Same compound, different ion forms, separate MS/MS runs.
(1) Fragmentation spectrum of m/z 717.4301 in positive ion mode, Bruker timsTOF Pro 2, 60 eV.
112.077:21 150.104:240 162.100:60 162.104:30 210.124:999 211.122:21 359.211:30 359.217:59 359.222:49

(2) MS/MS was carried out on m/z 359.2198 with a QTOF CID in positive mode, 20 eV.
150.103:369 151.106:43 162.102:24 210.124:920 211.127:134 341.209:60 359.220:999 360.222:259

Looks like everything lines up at 358.2114 from 717.4301 as [2M+H]+; 358.2125 from 359.2198 as [M+H]+ neutral.
{"formula": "C18H26N6O2", "fragments": "from the [M+H]+ precursor, 341.209 C18H25N6O+; 210.124 C10H16N3O2+; 150.103 C8H12N3+", "smiles": "Cc1noc(CC2(O)CCCN(Cc3nnc(C4CC4)n3C3CC3)C2)n1"}
